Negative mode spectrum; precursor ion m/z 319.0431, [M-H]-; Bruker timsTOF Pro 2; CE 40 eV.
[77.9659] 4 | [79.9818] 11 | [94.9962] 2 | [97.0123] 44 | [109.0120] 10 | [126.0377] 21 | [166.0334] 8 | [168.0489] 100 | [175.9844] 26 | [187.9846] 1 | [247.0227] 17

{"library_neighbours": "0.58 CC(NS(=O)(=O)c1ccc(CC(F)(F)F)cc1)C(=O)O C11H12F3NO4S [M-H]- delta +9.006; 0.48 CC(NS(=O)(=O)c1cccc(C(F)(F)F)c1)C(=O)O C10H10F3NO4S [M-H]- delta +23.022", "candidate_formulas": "C11H16N2O5S2 (+1.0 ppm), C15H14ClN2O2P (+7.0 ppm), C22H8O3 (+9.5 ppm); 94 CHNOPSFCl formulas within 10 ppm", "formula": "C11H16N2O5S2", "precursor_ion": "C11H15N2O5S2-", "smiles": "CC(=O)NCCc1ccc(S(=O)(=O)NC(C)C(=O)O)s1"}
